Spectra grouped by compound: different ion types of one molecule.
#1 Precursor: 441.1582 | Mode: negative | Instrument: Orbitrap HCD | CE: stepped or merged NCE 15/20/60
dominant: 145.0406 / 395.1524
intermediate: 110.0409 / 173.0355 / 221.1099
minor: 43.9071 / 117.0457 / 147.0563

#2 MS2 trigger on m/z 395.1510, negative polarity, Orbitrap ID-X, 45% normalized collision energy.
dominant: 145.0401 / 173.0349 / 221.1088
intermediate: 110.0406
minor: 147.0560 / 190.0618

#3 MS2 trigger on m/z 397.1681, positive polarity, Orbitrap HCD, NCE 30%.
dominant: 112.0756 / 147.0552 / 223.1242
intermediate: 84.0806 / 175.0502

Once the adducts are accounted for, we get 396.1600 from 441.1582 as [M+HCOO]-, 396.1583 from 395.1510 as [M-H]-, 396.1608 from 397.1681 as [M+H]+.
Candidate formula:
C21H21FN4O3
Fragment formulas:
from the [M+H]+ precursor, 223.1242 C12H16FN2O+; 175.0502 C9H7N2O2+; 147.0552 C8H7N2O+; 112.0756 C6H10NO+; 84.0806 C5H10N+
Report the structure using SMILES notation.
O=C(Nc1cccc(F)c1)C1CCN(C(=O)Cn2c(=O)[nH]c3ccccc32)CC1
